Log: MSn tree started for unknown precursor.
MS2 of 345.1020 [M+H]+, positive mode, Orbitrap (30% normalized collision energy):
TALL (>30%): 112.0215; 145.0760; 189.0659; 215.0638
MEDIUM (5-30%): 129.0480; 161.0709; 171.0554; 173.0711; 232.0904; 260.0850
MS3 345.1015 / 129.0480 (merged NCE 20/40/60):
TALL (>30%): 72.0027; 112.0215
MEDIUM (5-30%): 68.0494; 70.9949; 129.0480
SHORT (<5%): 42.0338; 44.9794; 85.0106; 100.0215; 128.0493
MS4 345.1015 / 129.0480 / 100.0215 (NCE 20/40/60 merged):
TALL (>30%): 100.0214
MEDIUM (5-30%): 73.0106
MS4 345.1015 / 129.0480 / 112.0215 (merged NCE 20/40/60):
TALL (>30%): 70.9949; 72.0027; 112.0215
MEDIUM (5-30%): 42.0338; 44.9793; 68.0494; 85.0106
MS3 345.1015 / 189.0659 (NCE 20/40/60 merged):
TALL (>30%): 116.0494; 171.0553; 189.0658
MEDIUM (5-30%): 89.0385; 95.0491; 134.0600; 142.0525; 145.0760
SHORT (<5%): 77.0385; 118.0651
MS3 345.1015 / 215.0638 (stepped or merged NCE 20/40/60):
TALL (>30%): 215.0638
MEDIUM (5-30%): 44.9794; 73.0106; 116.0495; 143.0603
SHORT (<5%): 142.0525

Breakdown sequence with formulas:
C16H17N4O3S+, minus C11H8N2O3 gives C5H9N2S+, minus CH3N gives C4H6NS+
C16H17N4O3S+, minus C11H8N2O3 gives C5H9N2S+, minus H3N gives C5H6NS+
C16H17N4O3S+, minus C6H8N2OS gives C10H9N2O2+
1. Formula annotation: C16H16N4O3S
2. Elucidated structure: Cc1csc(CNC(=O)C2CC(C(=O)O)=NN2c2ccccc2)n1
3. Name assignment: 5-{[(4-methyl-1,3-thiazol-2-yl)methyl]carbamoyl}-1-phenyl-4,5-dihydro-1H-pyrazole-3-carboxylic acid
